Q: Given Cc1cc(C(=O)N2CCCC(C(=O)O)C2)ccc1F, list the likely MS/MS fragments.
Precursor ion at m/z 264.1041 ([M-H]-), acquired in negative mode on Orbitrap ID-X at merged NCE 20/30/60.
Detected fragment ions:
- 5 to 30%: 41.998 [CNO-]; 109.046 [C7H6F-]; 152.051 [C8H7FNO-]
- over 30%: 220.114 [C13H15FNO-]; 264.103 [C14H15FNO3-]
